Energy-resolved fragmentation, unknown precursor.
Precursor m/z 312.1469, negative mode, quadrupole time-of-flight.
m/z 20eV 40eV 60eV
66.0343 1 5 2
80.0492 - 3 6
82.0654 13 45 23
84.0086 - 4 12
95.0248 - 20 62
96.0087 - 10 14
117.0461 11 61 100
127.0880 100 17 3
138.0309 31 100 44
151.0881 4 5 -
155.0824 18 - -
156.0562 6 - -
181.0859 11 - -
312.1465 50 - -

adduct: [M-H]-
fragments: 181.0859 C8H11N3O2-; 138.0309 C5H4N3O2-; 117.0461 C7H5N2-; 82.0654 C5H8N-
formula: C16H19N5O2
smiles: n1oc(C(CC(C)C)C(N)=O)nc1Cn1cnc2ccccc21
name: 2-{3-[(1H-1,3-benzodiazol-1-yl)methyl]-1,2,4-oxadiazol-5-yl}-4-methylpentanamide
